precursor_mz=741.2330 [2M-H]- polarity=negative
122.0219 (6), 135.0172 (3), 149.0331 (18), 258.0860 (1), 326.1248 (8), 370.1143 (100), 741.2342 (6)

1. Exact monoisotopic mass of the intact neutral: 371.1205
2. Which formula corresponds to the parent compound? C15H16F3N5O3
3. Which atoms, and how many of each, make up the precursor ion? C30H31F6N10O6-
4. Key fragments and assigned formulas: 135.0172 C4H2F3N2-
5. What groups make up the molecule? carboxylic acid; amide; piperidine; pyrazole; trifluoromethyl
6. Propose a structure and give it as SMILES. Cn1ncc(C(F)(F)F)c1C(=O)N1CCC(n2cc(C(=O)O)cn2)CC1
7. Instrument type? Bruker timsTOF Pro 2
8. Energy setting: stepped 20/40/60 eV
9. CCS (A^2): 259.1
